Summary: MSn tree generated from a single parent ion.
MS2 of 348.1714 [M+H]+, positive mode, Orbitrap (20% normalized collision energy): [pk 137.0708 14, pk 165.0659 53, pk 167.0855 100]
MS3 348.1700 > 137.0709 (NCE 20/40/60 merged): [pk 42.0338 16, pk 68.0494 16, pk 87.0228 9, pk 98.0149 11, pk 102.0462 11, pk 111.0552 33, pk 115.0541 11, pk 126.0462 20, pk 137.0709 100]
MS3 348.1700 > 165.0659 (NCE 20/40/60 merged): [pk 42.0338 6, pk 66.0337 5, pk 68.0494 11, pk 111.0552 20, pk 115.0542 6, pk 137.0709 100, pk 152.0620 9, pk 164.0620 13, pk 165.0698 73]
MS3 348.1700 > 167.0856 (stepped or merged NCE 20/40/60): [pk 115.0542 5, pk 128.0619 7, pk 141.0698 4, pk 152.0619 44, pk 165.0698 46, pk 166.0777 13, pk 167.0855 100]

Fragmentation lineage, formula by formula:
C21H22N3O2+ -(C14H13NO)-> C7H9N2O+
C21H22N3O2+ -(C13H13N)-> C8H9N2O2+
C21H22N3O2+ -(C8H11N3O2)-> C13H11+
What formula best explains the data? C21H21N3O2
Translate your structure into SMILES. Cc1ccc(=O)n(C(C)C(=O)NC(c2ccccc2)c2ccccc2)n1
